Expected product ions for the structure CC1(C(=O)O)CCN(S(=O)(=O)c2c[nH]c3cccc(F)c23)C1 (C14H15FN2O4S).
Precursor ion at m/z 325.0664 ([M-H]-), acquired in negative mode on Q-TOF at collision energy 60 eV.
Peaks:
- 196.9938   0.03
- 149.0283   0.07
- 134.0409   1.00
- 133.0332   0.67
- 128.0715   0.08
- 114.0343   0.20
- 113.0263   0.22
- 112.0188   0.06
- 77.9649   0.04
CCS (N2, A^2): 165.9
